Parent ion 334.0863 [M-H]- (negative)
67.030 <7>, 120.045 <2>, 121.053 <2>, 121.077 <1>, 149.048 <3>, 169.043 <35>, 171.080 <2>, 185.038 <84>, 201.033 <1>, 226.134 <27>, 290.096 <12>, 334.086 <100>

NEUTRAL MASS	335.0940
CANDIDATE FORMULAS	C12H21ClF3NO2S (+0.6 ppm), C15H17N3O4S (-1.2 ppm), C9H16F3N3O7 (-1.4 ppm), C10H20F3N3O2S2 (-4.0 ppm), C9H23Cl2N5O2S (-4.1 ppm); 39 CHNOPSFCl formulas within 5 ppm
FORMULA	C15H17N3O4S
FRAGMENTS	290.096 C14H16N3O2S-; 185.038 C7H9N2O2S-; 169.043 C7H9N2OS-; 67.030 C3H3N2-
NEUTRAL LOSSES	CO2 (carbon dioxide) to 290.096
GROUPS	carboxylic acid; aniline nitrogen; sulfonamide; benzene ring; pyrazole
SMILES	CN(c1ccc(C(=O)O)cc1)S(=O)(=O)c1ccnn1C1CCC1
INSTRUMENT	Orbitrap ID-X
COLLISION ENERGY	20% (normalized)
